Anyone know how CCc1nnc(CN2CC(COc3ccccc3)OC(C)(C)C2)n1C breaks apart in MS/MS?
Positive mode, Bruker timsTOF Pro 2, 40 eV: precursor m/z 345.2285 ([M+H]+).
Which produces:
84.0814:5 85.0895:5 98.0607:27 98.0969:18 107.0496:3 112.0875:5 113.1205:6 114.0917:5 133.0654:3 140.1075:12 141.1152:8 234.1494:100
